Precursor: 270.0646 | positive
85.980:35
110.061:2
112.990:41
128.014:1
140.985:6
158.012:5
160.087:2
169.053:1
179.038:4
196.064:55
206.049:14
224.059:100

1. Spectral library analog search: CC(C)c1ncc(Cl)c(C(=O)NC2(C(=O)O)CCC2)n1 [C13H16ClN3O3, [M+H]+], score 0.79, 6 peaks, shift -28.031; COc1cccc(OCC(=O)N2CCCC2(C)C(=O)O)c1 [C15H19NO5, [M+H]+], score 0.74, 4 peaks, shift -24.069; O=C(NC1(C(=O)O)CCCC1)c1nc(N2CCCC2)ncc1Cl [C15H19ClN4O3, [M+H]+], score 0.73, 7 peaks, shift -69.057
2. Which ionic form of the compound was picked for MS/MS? [M+H]+
3. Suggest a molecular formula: C11H12ClN3O3
4. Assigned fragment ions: 224.059 C10H11ClN3O+, 196.064 C9H11ClN3+, 112.990 C4H2ClN2+
5. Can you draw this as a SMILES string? O=C(NC1(C(=O)O)CCCC1)c1ncncc1Cl
6. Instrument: Bruker timsTOF Pro 2
7. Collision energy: stepped 20/40/60 eV
